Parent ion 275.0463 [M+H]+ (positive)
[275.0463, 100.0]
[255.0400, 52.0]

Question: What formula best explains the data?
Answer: C11H9F3N2OS
Question: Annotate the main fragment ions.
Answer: 255.0400 C11H9F2N2OS+
Question: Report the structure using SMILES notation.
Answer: OC1CN(c2nc3c(C(F)(F)F)cccc3s2)C1
Question: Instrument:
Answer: Orbitrap ID-X
Question: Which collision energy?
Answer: 20% (normalized)
